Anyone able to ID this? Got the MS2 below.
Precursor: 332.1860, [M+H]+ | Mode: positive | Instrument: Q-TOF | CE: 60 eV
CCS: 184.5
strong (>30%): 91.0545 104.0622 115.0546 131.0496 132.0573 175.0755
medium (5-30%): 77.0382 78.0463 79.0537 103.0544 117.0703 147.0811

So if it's [M+H]+, the molecule itself is 332.1860 - 1.0073 = 331.1787 Da.
Formula: C19H25NO4, +1.1 ppm, RDBE 8 (one of 28 candidates at 10 ppm).
Observed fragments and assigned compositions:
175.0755 C11H11O2+, loss of C8H15NO2
132.0573 C9H8O+, loss of C10H18NO3
115.0546 C9H7+, loss of C10H19NO4
104.0622 C8H8+, loss of C11H18NO4
91.0545 C7H7+, loss of C12H19NO4; benzyl/tropylium
Annotation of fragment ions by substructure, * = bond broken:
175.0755 *C(=O)c1ccc(OC)c(C2CC2)c1
132.0573 *Oc1ccc(*)cc1C1CC1
115.0546 *c1ccc(*)c(C2CC2)c1
Structure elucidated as COc1ccc(C(=O)NC2CC(O)C23CCOCC3)cc1C1CC1; its formula is C19H25NO4.
